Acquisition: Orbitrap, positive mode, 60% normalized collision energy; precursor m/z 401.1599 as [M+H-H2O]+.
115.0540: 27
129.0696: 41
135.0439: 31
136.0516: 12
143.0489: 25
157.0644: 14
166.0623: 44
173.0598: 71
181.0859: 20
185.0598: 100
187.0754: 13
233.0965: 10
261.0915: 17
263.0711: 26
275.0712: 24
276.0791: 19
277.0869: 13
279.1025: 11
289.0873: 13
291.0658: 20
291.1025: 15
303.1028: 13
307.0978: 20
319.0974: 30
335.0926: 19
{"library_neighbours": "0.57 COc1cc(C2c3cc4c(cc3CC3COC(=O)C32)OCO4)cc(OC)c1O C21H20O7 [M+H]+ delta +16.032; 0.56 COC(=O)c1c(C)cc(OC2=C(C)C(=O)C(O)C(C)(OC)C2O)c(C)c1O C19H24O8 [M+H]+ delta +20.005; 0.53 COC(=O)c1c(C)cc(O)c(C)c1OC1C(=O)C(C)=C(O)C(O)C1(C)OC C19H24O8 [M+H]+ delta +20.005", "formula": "C22H26O8", "class": "Lignans, neolignans and related compounds > Aryltetralin lignans", "smiles": "COc1cc(C2c3cc4c(cc3C(O)C(CO)C2CO)OCO4)cc(OC)c1OC", "name": "Picropodophyllol"}
